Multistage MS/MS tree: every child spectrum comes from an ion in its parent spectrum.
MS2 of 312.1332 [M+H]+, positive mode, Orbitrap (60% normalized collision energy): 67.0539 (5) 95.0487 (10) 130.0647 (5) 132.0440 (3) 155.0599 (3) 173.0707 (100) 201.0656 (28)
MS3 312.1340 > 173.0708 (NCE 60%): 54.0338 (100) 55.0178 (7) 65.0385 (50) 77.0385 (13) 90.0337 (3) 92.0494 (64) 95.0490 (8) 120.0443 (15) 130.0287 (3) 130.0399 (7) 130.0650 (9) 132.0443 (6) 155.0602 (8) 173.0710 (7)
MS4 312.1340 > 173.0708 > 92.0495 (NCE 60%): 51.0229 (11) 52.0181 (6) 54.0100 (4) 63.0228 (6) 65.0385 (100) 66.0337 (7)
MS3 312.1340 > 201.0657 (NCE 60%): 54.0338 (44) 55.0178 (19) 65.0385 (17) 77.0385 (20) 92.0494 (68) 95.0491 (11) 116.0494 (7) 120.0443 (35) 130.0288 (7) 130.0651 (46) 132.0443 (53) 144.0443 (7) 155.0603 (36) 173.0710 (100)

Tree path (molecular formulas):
C17H18N3O3+ -(C7H9NO2)-> C10H9N2O+ -(C4H3NO)-> C6H6N+
C17H18N3O3+ -(C6H9NO)-> C11H9N2O2+
FORMULA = C17H17N3O3
SMILES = O=C(CCc1nc(=O)c2ccccc2[nH]1)NCCc1ccco1
